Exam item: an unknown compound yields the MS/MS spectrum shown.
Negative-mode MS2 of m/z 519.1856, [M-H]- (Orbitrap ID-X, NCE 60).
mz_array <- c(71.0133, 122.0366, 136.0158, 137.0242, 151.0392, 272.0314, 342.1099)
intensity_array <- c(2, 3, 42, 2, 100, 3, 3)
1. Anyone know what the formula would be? C26H32O11
2. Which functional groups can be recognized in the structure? phenol; alcohol; methoxy; glycoside; benzene ring
3. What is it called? Epipinoresinol-4'-O-|A-D-glucoside
4. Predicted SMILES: COc1cc(C2OCC3C(c4ccc(OC5OC(CO)C(O)C(O)C5O)c(OC)c4)OCC23)ccc1O
